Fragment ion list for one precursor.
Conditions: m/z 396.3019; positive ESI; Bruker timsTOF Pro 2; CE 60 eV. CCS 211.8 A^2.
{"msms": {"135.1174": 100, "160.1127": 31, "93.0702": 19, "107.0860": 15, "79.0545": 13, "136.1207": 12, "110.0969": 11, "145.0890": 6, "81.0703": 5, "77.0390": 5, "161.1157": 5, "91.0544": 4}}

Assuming [M+H]+, subtracting the adduct gives 396.3019 - 1.0073 = 395.2946 Da for the neutral.
formula_candidates=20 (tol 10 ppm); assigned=C25H37N3O; error=+2.4 ppm; rdbe=9
How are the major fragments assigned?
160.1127 C11H14N+, loss of C14H24N2O
145.0890 C10H11N+, loss of C15H27N2O
135.1174 C10H15+, loss of C15H23N3O
110.0969 C7H12N+, loss of C18H26N2O
107.0860 C8H11+, loss of C17H27N3O
93.0702 C7H9+, loss of C18H29N3O
81.0703 C6H9+, loss of C19H29N3O
79.0545 C6H7+, loss of C19H31N3O
77.0390 C6H5+, loss of C19H33N3O; phenyl
Here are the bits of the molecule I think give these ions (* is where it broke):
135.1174 *C12CC3CC(CC(C3)C1)C2
110.0969 *C1CCN(C(*)C)CC1
93.0702 *c1ccccc1C
79.0545 *c1ccccc1*
On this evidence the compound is N-(adamantan-1-yl)-2-{4-[(2-methylphenyl)amino]piperidin-1-yl}propanamide (C25H37N3O), SMILES Cc1ccccc1NC1CCN(C(C)C(=O)NC23CC4CC(CC(C4)C2)C3)CC1.
